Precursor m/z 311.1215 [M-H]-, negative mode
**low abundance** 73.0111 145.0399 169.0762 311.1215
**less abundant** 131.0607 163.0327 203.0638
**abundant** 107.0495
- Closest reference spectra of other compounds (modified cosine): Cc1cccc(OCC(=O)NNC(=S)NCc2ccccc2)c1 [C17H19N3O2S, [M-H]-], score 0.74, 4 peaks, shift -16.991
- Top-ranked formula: C18H20N2OS
- What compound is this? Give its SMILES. Cc1cccc(OCCCSCc2nc3ccccc3[nH]2)c1
- Instrument: Orbitrap ID-X
- Which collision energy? NCE 30%
